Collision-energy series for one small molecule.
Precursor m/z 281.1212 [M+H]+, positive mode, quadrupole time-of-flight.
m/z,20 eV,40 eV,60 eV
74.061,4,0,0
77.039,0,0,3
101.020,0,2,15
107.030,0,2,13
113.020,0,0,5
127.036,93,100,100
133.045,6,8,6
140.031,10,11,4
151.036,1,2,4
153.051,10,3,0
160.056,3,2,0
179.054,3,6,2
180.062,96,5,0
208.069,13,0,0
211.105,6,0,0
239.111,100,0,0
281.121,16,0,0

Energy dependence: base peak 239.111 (C11H13F2N4+) at low CE -> 127.036 (C7H5F2+) at high CE.
Q: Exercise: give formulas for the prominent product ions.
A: 239.111 C11H13F2N4+, 208.069 C10H8F2N3+, 127.036 C7H5F2+
Q: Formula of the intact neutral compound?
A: C13H14F2N4O
Q: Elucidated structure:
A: CC(=O)N(C)Cc1cn(Cc2ccc(F)cc2F)nn1
Q: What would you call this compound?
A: N-({1-[(2,4-difluorophenyl)methyl]-1H-1,2,3-triazol-4-yl}methyl)-N-methylacetamide
